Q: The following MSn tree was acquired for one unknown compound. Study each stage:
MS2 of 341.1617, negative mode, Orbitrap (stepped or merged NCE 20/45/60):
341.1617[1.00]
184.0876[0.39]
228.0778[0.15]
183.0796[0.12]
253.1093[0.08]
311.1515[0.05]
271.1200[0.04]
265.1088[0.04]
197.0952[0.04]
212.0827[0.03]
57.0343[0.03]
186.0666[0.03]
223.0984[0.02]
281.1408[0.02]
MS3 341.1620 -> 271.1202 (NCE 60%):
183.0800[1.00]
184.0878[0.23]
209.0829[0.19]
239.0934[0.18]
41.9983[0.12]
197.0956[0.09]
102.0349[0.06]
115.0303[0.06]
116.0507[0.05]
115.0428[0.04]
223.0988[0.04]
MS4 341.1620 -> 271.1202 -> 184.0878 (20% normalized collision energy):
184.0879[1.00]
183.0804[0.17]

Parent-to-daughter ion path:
C18H21N4O3- -(C4H6O)-> C14H15N4O2- -(C3H5NO2)-> C11H10N3-
{"adduct": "[M-H]-", "formula": "C18H22N4O3", "smiles": "O=C(c1ccc(-c2n[nH]c(C3CC3)n2)cc1)N1CCOCC1CCO"}
